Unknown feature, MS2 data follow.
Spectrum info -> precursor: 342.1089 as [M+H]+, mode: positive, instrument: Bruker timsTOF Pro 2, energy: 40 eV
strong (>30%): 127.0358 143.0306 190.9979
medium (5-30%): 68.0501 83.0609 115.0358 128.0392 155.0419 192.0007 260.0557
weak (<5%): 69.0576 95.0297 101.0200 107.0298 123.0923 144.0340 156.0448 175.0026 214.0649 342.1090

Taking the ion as [M+H]+, the neutral mass is 342.1089 - 1.0073 = 341.1016 Da.
Taking C15H17F2N3O2S from the 81 candidates at 10 ppm (+2.0 ppm error, RDBE 8).
My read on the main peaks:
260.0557 C11H12F2NO2S+, loss of C4H6N2
190.9979 C7H5F2O2S+, loss of C8H13N3
127.0358 C7H5F2+, loss of C8H13N3O2S
115.0358 C6H5F2+, loss of C9H13N3O2S
83.0609 C4H7N2+, loss of C11H11F2NO2S
Explained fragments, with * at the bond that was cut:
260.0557 *C1CCN(S(=O)(=O)c2cc(F)c(C)cc2F)C1
190.9979 *S(=O)(=O)c1cc(F)c(C)cc1F
127.0358 *c1cc(F)c(C)cc1F
115.0358 *c1cc(F)c(*)cc1F
Confirmed: Cc1cnn(C2CCN(S(=O)(=O)c3cc(F)c(C)cc3F)C2)c1 (C15H17F2N3O2S).
